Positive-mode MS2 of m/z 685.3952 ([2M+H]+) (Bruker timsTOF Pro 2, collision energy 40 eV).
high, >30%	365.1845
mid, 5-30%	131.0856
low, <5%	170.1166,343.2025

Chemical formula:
C20H26N2O3
Inferred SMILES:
C(=O)(NCc1ccc(C2CC2)cc1)N1CCC2(CC1)CC2C(=O)OC
Name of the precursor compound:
methyl 6-{[(4-cyclopropylphenyl)methyl]carbamoyl}-6-azaspiro[2.5]octane-1-carboxylate
